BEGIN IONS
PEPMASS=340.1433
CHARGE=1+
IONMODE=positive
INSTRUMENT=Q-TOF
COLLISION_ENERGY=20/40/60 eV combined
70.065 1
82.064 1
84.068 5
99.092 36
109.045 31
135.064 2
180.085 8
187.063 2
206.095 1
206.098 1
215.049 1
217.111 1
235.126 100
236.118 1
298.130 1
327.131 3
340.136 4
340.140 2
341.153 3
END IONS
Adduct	[M+Na]+
Formula	C17H20FN3O2
Smiles	C1CN(C(=O)Cc2ccc(F)cc2)CCN1Cc1cc(C)on1
Name	2-(4-fluorophenyl)-1-{4-[(5-methyl-1,2-oxazol-3-yl)methyl]piperazin-1-yl}ethan-1-one
